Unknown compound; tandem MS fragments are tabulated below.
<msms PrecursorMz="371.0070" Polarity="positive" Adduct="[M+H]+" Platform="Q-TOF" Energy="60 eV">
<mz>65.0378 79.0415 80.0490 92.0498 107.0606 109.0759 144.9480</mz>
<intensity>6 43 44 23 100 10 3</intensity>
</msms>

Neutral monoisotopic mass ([M+H]+): 371.0070 - 1.0073 = 369.9997 Da
Allowing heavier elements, C14H15BrN2O3S fits at +2.8 ppm (RDBE 8).
How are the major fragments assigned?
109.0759 C6H9N2+, loss of C8H7BrO3S
107.0606 C6H7N2+, loss of C8H9BrO3S
92.0498 C6H6N+, loss of C8H10BrNO3S
80.0490 C5H6N+, loss of C9H10BrNO3S
79.0415 C5H5N+, loss of C9H11BrNO3S
Compound: c1(CNS(=O)(=O)c2cc(Br)ccc2OCC)cccnc1; Formula: C14H15BrN2O3S
